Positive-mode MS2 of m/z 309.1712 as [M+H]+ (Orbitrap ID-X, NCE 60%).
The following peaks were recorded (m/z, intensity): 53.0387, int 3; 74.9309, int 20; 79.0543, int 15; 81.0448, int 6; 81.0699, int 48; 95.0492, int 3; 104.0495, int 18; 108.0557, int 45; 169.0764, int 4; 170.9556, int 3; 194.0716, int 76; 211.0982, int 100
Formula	C18H20N4O
Groups	alcohol; aniline nitrogen; benzene ring; pyrimidine
Name	Derenofylline
Smiles	OC1CCC(Nc2nc(-c3ccccc3)nc3[nH]ccc23)CC1
